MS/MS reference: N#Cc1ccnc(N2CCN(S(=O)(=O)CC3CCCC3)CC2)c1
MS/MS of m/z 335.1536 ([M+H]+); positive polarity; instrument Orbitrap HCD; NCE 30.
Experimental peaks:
(55.054,987) "C4H7+", (68.049,171) "C4H6N+", (69.057,264) "C4H7N+", (83.085,1000) "C6H11+", (120.056,136) "C6H6N3+", (146.071,271) "C8H8N3+", (189.113,578) "C10H13N4+", (335.153,266) "C16H23N4O2S+"
